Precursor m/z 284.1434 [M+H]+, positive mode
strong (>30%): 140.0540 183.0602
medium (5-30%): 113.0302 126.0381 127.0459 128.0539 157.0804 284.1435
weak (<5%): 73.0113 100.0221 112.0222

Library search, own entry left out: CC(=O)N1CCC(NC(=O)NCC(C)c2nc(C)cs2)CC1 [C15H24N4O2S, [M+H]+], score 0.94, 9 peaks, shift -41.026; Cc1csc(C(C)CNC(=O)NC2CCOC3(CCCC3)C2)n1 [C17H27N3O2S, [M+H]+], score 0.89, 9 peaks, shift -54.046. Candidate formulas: C11H15F2N7 (+1.5 ppm), C13H21N3O2S (+2.4 ppm), C8H22ClN7S (+5.4 ppm), C10H19F2N3O4 (+6.2 ppm), C14H22NO3P (+8.5 ppm); 19 CHNOPSFCl formulas within 10 ppm. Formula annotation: C13H21N3O2S. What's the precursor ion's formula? C13H22N3O2S+. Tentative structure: Cc1csc(C(C)CNC(=O)NC2CCOCC2)n1. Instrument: Bruker timsTOF Pro 2. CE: 20/40/60 eV combined. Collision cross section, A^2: 168.6.
